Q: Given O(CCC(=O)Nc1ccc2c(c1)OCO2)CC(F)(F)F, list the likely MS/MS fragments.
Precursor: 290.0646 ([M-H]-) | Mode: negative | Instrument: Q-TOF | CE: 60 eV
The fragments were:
68.9960 100
79.0001 13
118.0305 12
134.0243 8
78.0336 3
106.0296 3
134.0268 3
99.0065 2
107.0366 2
